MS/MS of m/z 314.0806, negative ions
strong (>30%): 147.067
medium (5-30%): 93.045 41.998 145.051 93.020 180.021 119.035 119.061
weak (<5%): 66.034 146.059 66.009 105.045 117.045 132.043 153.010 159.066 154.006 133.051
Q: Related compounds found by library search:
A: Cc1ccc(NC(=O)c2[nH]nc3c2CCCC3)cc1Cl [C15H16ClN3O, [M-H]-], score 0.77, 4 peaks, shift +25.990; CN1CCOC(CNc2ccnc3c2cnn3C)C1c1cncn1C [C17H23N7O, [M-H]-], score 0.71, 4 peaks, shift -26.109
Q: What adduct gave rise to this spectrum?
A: [M-H]-
Q: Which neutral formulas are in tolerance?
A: C14H18ClNO5 (+1.7 ppm), C15H14ClN5O (-2.6 ppm), C16H9N7O (+3.2 ppm), C8H10F5N7O (+3.7 ppm), C8H19ClN5O4P (+4.9 ppm); 31 CHNOPSFCl formulas within 5 ppm
Q: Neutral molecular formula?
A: C15H14ClN5O
Q: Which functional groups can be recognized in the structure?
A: amide; benzene ring; pyrimidine; aryl chloride
Q: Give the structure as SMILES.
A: O=C(NCCCc1cnc2ncnn2c1)c1cccc(Cl)c1
Q: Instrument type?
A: Orbitrap ID-X
Q: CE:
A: NCE 60
